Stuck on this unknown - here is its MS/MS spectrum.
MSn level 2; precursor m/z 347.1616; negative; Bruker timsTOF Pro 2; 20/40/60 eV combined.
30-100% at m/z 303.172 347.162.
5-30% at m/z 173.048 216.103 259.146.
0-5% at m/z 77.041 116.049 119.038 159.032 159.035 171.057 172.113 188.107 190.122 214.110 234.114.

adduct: [M-H]-
neutral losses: CO2 (carbon dioxide) to 303.172
formula: C18H24N2O5
smiles: CC(C)CC(NC(=O)c1ccc(C(=O)O)cc1)C(=O)N1CCOCC1
name: 4-{[(2S)-4-methyl-1-(morpholin-4-yl)-1-oxopentan-2-yl]carbamoyl}benzoic acid
